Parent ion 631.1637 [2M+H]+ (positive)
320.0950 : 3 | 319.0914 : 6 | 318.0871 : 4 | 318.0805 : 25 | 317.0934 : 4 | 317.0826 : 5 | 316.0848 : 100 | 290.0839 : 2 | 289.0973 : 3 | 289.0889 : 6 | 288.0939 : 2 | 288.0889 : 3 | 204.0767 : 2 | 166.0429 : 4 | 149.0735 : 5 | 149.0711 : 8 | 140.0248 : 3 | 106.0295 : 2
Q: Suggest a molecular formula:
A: C16H14ClN3O2
Q: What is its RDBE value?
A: 11
Q: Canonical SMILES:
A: C1CNC(=O)C(c2ccccc2Cl)N1C(=O)c1cccnc1
Q: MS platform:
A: Bruker timsTOF Pro 2
Q: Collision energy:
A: 40 eV
Q: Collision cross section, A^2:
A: 235.9
